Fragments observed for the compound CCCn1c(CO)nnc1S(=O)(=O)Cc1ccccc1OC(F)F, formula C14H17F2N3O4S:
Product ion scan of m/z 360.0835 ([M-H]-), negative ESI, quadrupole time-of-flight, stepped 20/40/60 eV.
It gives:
mz,intensity
107.0502,31
120.0458,9
121.0296,20
128.0512,3
130.0678,4
132.0423,8
132.0463,22
148.0760,7
149.0840,2
174.0574,12
175.0558,2
204.0439,35
204.0889,4
221.0087,16
330.0737,100
360.0852,57
Ion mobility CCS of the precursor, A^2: 176.7
